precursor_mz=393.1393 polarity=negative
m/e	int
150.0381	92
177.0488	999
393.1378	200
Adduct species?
[M-H]-
Which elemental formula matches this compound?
C21H22N4O2S
Identify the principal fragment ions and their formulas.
177.0488 C9H9N2S-, 150.0381 C8H8NS-
Identified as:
N-(4,6-dimethyl-1,3-benzothiazol-2-yl)-1-(pyridine-2-carbonyl)piperidine-4-carboxamide
Structure, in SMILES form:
Cc1cc(C)c2nc(NC(=O)C3CCN(C(=O)c4ccccn4)CC3)sc2c1
Instrument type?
Bruker timsTOF Pro 2
CE:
40 eV
CCS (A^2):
207.0
